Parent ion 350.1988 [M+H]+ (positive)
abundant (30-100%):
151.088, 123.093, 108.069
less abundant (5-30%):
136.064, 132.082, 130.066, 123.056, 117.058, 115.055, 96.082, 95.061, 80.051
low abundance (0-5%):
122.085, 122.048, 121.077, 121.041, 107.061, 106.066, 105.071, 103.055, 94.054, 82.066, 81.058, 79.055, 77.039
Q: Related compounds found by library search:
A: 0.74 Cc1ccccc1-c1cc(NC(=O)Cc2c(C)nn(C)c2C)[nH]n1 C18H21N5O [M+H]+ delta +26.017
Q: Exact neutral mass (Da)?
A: 349.1903
Q: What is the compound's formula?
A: C20H23N5O
Q: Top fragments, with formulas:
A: 151.088 C8H11N2O+; 132.082 C9H10N+; 130.066 C9H8N+; 123.093 C7H11N2+; 123.056 C6H7N2O+; 117.058 C8H7N+; 108.069 C6H8N2+; 95.061 C5H7N2+
Q: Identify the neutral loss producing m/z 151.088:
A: C12H13N3
Q: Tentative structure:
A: CCc1cc(CC(=O)N2CC(n3cccn3)Cc3ccccc32)n(C)n1
Q: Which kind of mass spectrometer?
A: Bruker timsTOF Pro 2
Q: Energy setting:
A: 60 eV
